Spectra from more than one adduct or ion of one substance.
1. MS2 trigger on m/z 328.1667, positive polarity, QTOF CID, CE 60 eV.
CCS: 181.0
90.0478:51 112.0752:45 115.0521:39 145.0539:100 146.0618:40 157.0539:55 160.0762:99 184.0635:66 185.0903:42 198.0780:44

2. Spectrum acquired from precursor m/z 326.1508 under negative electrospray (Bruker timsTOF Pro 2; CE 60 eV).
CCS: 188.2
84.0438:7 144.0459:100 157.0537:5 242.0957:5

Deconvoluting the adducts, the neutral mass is 327.1594 from 328.1667 as [M+H]+, 327.1581 from 326.1508 as [M-H]-.
1. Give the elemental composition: C18H21N3O3
2. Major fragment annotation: from the [M-H]- precursor, 157.0537 C10H7NO-, 144.0459 C9H6NO-, 84.0438 C4H6NO-
3. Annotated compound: 1-(3-cyclopropanecarbonylimidazolidin-1-yl)-2-(5-methoxy-1H-indol-3-yl)ethan-1-one
4. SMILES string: COc1ccc2[nH]cc(CC(=O)N3CCN(C(=O)C4CC4)C3)c2c1
